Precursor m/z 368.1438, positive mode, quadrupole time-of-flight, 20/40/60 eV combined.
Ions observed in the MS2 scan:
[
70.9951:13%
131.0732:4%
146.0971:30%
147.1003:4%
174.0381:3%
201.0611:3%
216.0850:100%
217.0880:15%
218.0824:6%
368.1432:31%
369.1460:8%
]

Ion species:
[M+H]+
Composition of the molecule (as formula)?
C20H21N3O2S
Structure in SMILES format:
CNC(=O)c1ccc(=O)n(Cc2csc(-c3ccc(C(C)C)cc3)n2)c1
